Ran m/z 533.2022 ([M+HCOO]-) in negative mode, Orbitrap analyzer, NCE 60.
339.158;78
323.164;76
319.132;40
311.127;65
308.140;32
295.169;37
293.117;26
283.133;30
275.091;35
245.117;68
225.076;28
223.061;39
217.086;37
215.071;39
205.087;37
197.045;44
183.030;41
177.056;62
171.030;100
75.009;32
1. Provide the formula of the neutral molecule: C26H32O9
2. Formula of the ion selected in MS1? C27H33O11-
3. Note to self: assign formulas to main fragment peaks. 339.158 C21H23O4-, 323.164 C21H23O3-, 171.030 C7H7O5-
4. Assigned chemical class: Steroid lactones
5. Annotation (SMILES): C1C(=C)C2(C)C(=O)OC(C)C(=O)C2(C(=O)OC)C2(C)C(=O)C(O)=C3C(C)(C)C(=O)CC(O)C3(C)C12
